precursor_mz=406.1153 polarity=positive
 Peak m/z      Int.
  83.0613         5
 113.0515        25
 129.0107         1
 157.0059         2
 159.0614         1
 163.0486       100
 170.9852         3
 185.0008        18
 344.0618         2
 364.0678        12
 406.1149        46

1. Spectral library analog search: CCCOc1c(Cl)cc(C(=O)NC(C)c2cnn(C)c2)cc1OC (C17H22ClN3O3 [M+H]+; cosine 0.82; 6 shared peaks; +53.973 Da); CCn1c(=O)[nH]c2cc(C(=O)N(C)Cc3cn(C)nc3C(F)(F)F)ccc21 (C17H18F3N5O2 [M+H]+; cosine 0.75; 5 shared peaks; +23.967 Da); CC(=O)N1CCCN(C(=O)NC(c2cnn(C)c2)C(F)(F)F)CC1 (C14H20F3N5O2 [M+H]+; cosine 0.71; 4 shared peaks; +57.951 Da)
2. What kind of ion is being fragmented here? [M+H]+
3. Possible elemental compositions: C17H19ClF3N3O3 (+3.3 ppm), C22H22Cl2FNO (+4.4 ppm), C12H20Cl2F3N7O (+5.4 ppm), C15H13F2N9O3 (-7.2 ppm); 174 CHNOPSFCl formulas within 10 ppm
4. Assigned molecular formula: C17H19ClF3N3O3
5. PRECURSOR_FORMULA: C17H20ClF3N3O3+
6. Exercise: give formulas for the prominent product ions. 364.0678 C14H14ClF3N3O3+; 185.0008 C8H6ClO3+; 163.0486 C6H6F3N2+; 83.0613 C4H7N2+
7. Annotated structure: COc1cc(C(=O)NC(c2cnn(C)c2)C(F)(F)F)cc(Cl)c1OC(C)C
8. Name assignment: 3-chloro-5-methoxy-4-(propan-2-yloxy)-N-[2,2,2-trifluoro-1-(1-methyl-1H-pyrazol-4-yl)ethyl]benzamide
9. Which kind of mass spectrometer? Bruker timsTOF Pro 2
10. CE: 20/40/60 eV combined
11. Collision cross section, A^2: 202.9
